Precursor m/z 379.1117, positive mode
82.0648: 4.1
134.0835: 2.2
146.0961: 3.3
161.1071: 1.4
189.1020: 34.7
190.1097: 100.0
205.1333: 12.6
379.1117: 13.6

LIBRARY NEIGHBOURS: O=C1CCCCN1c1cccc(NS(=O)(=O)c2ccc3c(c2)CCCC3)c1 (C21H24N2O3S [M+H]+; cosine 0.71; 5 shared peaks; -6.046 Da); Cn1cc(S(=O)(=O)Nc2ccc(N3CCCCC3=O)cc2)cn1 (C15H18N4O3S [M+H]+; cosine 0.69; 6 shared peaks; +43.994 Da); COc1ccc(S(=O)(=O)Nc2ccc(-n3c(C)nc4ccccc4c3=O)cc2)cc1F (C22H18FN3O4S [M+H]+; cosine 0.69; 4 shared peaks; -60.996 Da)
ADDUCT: [M+H]+
FORMULA: C18H19FN2O4S
SMILES: C1CCC(=O)N(c2ccc(NS(=O)(=O)c3cc(F)ccc3OC)cc2)C1
INSTRUMENT: Orbitrap ID-X
COLLISION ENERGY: 30% (normalized)
